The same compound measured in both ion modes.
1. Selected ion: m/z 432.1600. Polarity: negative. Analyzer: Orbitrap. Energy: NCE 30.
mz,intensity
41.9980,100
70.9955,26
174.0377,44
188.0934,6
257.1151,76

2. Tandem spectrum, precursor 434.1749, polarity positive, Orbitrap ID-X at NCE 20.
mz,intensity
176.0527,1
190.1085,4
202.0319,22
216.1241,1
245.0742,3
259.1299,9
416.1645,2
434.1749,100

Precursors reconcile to 433.1673 from 432.1600 as [M-H]-; 433.1676 from 434.1749 as [M+H]+.
Composition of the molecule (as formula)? C22H23N7OS. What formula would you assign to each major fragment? from the [M-H]- precursor, 257.1151 C12H13N6O-; 188.0934 C9H10N5-; 174.0377 C10H8NS-; 41.9980 CNO-. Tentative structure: Cc1cc(C)n(-c2cc(NCCNC(=O)c3sc(-c4ccccc4)nc3C)ncn2)n1.
